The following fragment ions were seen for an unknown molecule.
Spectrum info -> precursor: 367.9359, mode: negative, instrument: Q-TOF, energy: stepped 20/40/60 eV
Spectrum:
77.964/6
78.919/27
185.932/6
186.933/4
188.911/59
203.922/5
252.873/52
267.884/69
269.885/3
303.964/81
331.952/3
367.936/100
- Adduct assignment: [M-H]-
- Write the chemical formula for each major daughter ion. 303.964 C10H11BrNO3S-, 267.884 C6H4BrClNO2S-, 252.873 C6H3BrClO2S-, 188.911 C6H3BrCl-, 78.919 Br-
- What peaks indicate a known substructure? 78.919 = bromide
- Chemical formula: C11H13BrClNO4S
- Determine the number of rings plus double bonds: 5
- Which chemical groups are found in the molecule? carboxylic acid, sulfonamide, benzene ring, aryl chloride, aryl bromide
- Inferred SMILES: N(C(C(=O)O)C(C)C)S(=O)(=O)c1cc(Br)ccc1Cl
